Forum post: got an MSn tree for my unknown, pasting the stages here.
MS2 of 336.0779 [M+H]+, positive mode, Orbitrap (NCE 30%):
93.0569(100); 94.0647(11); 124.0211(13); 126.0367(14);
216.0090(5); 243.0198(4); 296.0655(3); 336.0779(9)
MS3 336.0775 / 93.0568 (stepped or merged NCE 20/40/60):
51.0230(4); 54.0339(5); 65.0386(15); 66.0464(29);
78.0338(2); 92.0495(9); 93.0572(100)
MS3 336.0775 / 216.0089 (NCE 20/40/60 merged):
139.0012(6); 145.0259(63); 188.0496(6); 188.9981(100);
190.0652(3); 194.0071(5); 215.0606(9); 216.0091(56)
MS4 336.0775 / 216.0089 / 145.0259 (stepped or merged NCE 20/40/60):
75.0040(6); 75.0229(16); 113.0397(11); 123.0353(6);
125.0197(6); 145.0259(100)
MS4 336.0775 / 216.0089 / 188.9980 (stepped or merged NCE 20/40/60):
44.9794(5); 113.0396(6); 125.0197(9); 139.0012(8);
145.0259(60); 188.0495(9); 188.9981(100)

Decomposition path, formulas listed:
C16H13F3N3S+, minus C10H6F3N2S gives C6H7N+
C16H13F3N3S+, minus C7H8N2 gives C9H5F3NS+, minus C2HNS gives C7H4F3+
C16H13F3N3S+, minus C7H8N2 gives C9H5F3NS+, minus CHN gives C8H4F3S+
- Which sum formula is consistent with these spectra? C16H12F3N3S
- Report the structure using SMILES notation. N#CC(=C(N)Sc1ccc(N)cc1)c1ccccc1C(F)(F)F
- Can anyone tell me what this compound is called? Benzeneacetonitrile, .alpha.-[amino[(4-aminophenyl)thio]methylene]-2-(trifluoromethyl)-
